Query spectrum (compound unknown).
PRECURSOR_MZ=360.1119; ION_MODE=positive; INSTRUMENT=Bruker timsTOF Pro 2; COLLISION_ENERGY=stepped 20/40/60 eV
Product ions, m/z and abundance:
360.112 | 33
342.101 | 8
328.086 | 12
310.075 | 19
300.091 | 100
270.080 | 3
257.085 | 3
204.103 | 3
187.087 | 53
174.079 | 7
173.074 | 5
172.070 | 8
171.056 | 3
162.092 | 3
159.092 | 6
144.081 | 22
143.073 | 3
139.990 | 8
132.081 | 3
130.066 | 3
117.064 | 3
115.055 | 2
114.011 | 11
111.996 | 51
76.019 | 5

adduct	[M+H]+
formula	C18H18ClN3O3
smiles	COCC(=O)N1CCCc2ccc(NC(=O)c3cc(Cl)ccn3)cc21
